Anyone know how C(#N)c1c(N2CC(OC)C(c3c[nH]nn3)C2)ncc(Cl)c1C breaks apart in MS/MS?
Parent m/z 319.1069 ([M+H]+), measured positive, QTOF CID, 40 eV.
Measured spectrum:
HIGH, 30-100%: 80.0501 [C5H6N+]	92.0501 [C6H6N+]	93.0575	151.0064 [C7H4ClN2+]	192.0329 [C9H7ClN3+]	218.0487 [C11H9ClN3+]	230.0488 [C12H9ClN3+]	232.0641 [C12H11ClN3+] | MID, 5-30%: 82.0664 [C5H8N+]	108.0691 [C6H8N2+]	123.9955 [C6H3ClN+]	180.0337 [C8H7ClN3+]	195.0799	196.0874 [C12H10N3+]	207.0795	242.0494
CCS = 170.0
